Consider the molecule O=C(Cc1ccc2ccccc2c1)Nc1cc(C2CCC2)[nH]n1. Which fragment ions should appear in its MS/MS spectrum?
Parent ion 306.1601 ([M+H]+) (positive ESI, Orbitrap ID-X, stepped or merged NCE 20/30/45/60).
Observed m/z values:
> 30 %	110.0711 [C5H8N3+] 141.0698 [C11H9+] 306.1604 [C19H20N3O+]
5–30 %	138.1024 [C7H12N3+] 288.1500 [C19H18N3+]
≤ 5 %	136.0506 [C6H6N3O+] 164.0818 [C8H10N3O+] 278.1292 [C17H16N3O+]
